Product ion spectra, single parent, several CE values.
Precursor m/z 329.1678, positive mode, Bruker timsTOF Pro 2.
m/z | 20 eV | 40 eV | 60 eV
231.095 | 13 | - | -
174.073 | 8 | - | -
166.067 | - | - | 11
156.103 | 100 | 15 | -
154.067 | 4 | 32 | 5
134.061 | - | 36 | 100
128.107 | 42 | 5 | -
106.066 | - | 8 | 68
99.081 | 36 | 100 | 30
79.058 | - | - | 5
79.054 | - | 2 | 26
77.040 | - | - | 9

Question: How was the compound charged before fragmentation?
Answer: [M+H]+
Question: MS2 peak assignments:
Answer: 231.095 C10H13F2N2O2+, 156.103 C8H14NO2+, 128.107 C7H14NO+, 106.066 C7H8N+, 99.081 C6H11O+, 79.054 C6H7+
Question: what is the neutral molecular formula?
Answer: C16H22F2N2O3
Question: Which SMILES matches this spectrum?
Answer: Cc1cccc(OC(F)F)c1NC(=O)CNC(=O)CC(C)(C)C
